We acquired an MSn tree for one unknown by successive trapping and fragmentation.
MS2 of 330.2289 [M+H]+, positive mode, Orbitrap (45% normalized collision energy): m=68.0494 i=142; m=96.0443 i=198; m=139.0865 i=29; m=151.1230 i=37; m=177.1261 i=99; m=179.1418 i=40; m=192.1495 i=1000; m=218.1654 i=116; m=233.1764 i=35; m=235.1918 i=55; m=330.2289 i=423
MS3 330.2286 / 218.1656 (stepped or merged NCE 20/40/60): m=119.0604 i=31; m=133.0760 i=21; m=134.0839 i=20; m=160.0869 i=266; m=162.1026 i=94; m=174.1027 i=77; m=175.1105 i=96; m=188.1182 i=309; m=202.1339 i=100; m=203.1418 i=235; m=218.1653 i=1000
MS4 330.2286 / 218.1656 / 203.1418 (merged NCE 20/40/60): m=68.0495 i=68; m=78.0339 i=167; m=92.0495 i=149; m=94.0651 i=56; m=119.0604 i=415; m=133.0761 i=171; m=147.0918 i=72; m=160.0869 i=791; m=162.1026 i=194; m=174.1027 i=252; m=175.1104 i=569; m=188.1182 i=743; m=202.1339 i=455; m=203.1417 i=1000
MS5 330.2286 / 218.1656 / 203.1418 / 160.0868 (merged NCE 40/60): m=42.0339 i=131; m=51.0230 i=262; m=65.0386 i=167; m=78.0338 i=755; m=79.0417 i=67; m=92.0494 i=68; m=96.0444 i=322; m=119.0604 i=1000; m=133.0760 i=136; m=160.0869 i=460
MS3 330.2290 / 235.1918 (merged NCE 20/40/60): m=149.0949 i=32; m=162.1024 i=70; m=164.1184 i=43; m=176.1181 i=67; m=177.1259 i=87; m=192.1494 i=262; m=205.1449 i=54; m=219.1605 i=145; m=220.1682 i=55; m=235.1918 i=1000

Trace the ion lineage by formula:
C18H28N5O+, minus C5H8N2O gives C13H20N3+, minus CH3 gives C12H17N3+, minus C3H7 gives C9H10N3+
C18H28N5O+, minus C5H5NO gives C13H23N4+
FORMULA: C18H27N5O
SMILES: C(C)(C)(C)c1cc(N2CCN(Cc3coc(C)n3)CC2)nc(C)n1
